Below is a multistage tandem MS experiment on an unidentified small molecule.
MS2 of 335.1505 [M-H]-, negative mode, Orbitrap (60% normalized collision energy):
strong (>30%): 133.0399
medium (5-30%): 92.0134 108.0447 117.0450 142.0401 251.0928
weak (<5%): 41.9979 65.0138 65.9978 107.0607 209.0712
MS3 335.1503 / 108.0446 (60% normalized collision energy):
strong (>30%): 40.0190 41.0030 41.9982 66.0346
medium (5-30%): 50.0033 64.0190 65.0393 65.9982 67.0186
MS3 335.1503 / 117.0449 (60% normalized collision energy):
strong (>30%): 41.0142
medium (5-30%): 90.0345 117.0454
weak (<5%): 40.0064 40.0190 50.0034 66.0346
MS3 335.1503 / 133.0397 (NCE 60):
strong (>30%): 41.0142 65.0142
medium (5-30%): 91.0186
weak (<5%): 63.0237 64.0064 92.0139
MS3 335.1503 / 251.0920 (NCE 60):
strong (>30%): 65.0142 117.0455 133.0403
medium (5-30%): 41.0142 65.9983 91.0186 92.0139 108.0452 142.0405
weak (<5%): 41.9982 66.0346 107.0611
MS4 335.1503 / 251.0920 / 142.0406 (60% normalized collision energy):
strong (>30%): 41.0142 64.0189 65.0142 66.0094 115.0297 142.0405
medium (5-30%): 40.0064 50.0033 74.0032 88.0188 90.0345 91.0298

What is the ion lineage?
C19H19N4O2-, minus C13H13N3O gives C6H6NO-
C19H19N4O2-, minus C5H8O gives C14H11N4O-, minus C6H7NO gives C8H4N3-
- Which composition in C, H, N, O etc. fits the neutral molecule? C19H20N4O2
- Inferred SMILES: Oc1cccc(Nc2nc(NCC3CCCO3)c3ccccc3n2)c1
- What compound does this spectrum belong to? GNF-Pf-2034
